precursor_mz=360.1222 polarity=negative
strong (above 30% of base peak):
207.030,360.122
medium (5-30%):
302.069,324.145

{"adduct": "[M+Cl]-", "candidate_formulas": "C16H23NO6 (+0.8 ppm), C17H19N5O2 (-3.3 ppm), C15H18F3N5 (+4.2 ppm); 16 CHNOPSFCl formulas within 5 ppm", "formula": "C17H19N5O2", "groups": "amide, methoxy, benzene ring, imidazole", "name": "3-({IMIDAZO[1,2-A]PYRAZIN-3-YL}AMINO)-N-[(3-METHOXYPHENYL)METHYL]PROPANAMIDE", "smiles": "COc1cccc(CNC(=O)CCNc2cnc3cnccn23)c1", "instrument": "Orbitrap ID-X", "collision_energy": "NCE 15%"}
